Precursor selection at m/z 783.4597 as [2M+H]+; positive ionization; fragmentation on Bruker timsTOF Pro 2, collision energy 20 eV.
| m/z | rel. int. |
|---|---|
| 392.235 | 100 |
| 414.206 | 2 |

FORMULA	C24H29N3O2
